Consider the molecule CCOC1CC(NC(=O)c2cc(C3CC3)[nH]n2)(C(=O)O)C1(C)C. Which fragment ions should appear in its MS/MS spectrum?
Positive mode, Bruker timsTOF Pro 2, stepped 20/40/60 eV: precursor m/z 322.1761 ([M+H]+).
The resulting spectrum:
| m/z | rel. int. | ion |
|---|---|---|
| 77.0396 | 147 | C6H5+ |
| 96.0816 | 60 | C6H10N+ |
| 97.0656 | 52 | C6H9O+ |
| 135.0562 | 964 | C7H7N2O+ |
| 230.1294 | 366 | C13H16N3O+ |
| 258.1243 | 221 | C14H16N3O2+ |
| 276.1707 | 999 | C15H22N3O2+ |
| 322.1764 | 92 | C16H24N3O4+ |
Ion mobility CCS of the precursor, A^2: 177.5
